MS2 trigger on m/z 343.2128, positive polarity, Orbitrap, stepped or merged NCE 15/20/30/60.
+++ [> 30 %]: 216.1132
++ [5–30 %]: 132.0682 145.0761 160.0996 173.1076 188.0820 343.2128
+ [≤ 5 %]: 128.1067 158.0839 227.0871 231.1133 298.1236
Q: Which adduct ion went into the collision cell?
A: [M+H]+
Q: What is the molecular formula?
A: C19H26N4O2
Q: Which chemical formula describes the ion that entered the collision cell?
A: C19H27N4O2+
Q: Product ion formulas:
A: 216.1132 C12H14N3O+, 173.1076 C11H13N2+, 132.0682 C8H8N2+
Q: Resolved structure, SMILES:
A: c1cccc2nc(CCNC(=O)N3CCC4(CCO4)CC3)n(CC)c12
